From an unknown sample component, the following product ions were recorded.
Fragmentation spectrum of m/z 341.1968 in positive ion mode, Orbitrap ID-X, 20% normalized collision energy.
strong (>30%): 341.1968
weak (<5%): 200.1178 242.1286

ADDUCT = [M+H]+
FORMULA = C19H24N4O2
GROUPS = amide, pyridine, morpholine, pyrrolidine
SMILES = Cc1cc(C)c2ccc(N3CCOC(C(=O)N4CCCC4)C3)nc2n1
